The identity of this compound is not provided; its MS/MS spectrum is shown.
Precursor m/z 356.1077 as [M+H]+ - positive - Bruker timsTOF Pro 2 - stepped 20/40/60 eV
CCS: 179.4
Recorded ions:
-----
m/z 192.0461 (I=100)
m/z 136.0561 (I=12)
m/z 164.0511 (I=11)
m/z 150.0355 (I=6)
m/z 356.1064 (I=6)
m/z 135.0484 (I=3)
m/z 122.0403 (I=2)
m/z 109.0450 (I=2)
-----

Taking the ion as [M+H]+, the neutral mass is 356.1077 - 1.0073 = 355.1004 Da.
Accurate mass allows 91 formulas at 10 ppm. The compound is C15H18FN3O4S (+0.6 ppm, 8 rings plus double bonds).
Going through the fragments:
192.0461 C10H7FNO2+, loss of C5H12N2O2S
164.0511 C9H7FNO+, loss of C6H12N2O3S
150.0355 C8H5FNO+, loss of C7H14N2O3S
136.0561 C8H7FN+, loss of C7H12N2O4S
Compound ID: 1-(7-fluoro-2-oxo-1,2,3,4-tetrahydroquinoline-6-carbonyl)-N-methylpyrrolidine-3-sulfonamide; molecular formula C15H18FN3O4S; SMILES CNS(=O)(=O)C1CCN(C(=O)c2cc3c(cc2F)NC(=O)CC3)C1
